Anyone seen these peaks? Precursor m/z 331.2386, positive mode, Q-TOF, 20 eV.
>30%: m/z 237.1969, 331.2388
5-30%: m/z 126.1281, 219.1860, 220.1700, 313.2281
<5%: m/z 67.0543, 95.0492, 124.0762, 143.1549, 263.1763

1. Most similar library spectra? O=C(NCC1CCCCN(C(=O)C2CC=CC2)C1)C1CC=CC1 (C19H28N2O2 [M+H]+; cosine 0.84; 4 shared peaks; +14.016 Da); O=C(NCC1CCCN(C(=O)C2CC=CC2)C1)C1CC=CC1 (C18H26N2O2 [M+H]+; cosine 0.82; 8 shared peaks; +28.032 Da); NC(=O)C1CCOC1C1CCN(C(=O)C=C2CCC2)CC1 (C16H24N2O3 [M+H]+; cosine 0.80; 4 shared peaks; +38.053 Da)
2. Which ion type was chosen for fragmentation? [M+H]+
3. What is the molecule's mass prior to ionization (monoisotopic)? 330.2307
4. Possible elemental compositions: C13H30N8S (-0.3 ppm), C20H30N2O2 (+1.8 ppm), C17H34N2O2S (-8.4 ppm); 14 CHNOPSFCl formulas within 10 ppm
5. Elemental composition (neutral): C20H30N2O2
6. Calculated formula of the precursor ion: C20H31N2O2+
7. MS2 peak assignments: 237.1969 C14H25N2O+, 220.1700 C14H22NO+, 219.1860 C14H23N2+
8. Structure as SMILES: O=C(NCC1CCC(CNC(=O)C2CC=CC2)CC1)C1CC=CC1
